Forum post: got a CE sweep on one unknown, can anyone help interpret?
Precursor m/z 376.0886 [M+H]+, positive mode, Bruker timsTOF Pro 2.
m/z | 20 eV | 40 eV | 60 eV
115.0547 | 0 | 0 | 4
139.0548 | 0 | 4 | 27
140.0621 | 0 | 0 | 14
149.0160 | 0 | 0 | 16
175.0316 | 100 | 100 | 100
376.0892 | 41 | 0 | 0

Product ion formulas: 175.0316 C11H8Cl+; 140.0621 C11H8+; 139.0548 C11H7+. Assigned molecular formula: C18H18ClN3O2S. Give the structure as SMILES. O=c1[nH]nc(SCc2cc(Cl)cc3ccccc23)n1CC1CCCO1.
